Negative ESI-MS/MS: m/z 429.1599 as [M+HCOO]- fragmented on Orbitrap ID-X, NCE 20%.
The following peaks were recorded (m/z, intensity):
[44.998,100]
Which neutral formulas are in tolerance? C20H24N4O2S (-0.8 ppm), C17H28ClF3N2S (+0.8 ppm), C14H27Cl2FN6O (+2.5 ppm), C17H30F2O3S2 (+3.3 ppm); 46 CHNOPSFCl formulas within 5 ppm. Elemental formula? C20H24N4O2S. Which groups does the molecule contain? amide; benzene ring; piperazine; thiazole. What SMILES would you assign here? Cc1csc(N2CCN(C(=O)c3ccc(C(=O)NC4CC4)cc3)CC2C)n1.
